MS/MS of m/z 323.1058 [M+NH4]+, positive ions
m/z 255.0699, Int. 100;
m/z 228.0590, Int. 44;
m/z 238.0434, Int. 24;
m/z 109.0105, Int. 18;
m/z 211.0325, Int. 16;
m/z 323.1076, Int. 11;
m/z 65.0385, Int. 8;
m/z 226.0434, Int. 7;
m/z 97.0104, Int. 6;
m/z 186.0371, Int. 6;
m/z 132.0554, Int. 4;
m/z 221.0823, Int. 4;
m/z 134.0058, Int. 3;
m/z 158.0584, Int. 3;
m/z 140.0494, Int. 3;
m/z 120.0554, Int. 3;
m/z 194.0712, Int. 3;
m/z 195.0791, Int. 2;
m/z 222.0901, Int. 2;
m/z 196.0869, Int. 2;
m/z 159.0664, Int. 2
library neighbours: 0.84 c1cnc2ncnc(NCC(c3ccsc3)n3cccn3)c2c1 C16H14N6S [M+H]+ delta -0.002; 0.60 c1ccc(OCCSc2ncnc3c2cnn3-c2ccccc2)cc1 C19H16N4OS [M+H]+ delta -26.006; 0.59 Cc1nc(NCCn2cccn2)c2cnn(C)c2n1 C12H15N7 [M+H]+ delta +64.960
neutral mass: 305.0722
formula: C15H15NO4S
precursor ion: C15H19N2O4S+
smiles: Cc1ccsc1C(O)CNC(=O)c1ccc2c(c1)OCO2
instrument: Orbitrap ID-X, MSn scans merged into one pseudo-MS2
collision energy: stepped or merged NCE 20/30/40/60
